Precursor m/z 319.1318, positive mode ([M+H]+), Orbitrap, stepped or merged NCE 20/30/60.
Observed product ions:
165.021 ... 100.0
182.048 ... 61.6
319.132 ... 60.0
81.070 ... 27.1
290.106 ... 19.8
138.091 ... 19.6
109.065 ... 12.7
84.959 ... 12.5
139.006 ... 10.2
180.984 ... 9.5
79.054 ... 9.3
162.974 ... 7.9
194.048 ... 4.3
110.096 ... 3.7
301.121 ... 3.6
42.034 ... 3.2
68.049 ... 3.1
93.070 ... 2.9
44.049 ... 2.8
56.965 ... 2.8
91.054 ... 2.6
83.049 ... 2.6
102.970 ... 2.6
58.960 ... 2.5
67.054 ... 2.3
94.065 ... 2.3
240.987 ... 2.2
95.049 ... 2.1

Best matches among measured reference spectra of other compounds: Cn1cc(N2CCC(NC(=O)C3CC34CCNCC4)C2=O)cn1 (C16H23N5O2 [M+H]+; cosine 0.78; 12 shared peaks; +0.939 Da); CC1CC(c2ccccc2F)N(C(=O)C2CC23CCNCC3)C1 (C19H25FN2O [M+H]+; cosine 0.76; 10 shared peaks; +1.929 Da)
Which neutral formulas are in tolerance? C11H24FO7P (+0.5 ppm), C16H19ClN4O (-0.7 ppm), C16H18F4O2 (+0.7 ppm), C21H18O3 (-3.4 ppm), C12H25F2O3PS (+4.8 ppm); 28 CHNOPSFCl formulas within 5 ppm
Which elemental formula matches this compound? C16H19ClN4O
Annotate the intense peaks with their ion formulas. 182.048 C8H9ClN3+, 165.021 C8H6ClN2+, 81.070 C6H9+
Which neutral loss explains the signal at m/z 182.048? C8H11NO
Write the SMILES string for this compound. O=C(NCc1cn2cc(Cl)ccc2n1)C1CC12CCNCC2
Common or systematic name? N-({6-chloroimidazo[1,2-a]pyridin-2-yl}methyl)-6-azaspiro[2.5]octane-1-carboxamide
